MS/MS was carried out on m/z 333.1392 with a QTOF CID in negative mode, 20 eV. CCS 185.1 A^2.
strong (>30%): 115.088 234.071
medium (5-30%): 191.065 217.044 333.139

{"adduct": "[M-H]-", "neutral_mass": "334.1463", "fragments": "234.071 C11H12N3OS-, 217.044 C11H9N2OS-, 191.065 C10H11N2S-, 115.088 C5H11N2O-", "formula": "C16H22N4O2S", "rdbe": "8", "smiles": "Cc1cc(C)c(C#N)c(SC(C)C(=O)NC(=O)NCC(C)C)n1"}
